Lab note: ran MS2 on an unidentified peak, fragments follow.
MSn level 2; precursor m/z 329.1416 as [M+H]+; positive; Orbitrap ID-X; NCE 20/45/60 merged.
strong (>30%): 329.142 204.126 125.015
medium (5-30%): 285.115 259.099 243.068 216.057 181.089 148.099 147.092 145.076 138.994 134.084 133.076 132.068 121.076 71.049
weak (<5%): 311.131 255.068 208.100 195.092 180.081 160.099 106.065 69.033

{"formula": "C19H21ClN2O", "smiles": "CC1CCN(c2cc(N)cc(C(=O)c3ccc(Cl)cc3)c2)CC1"}
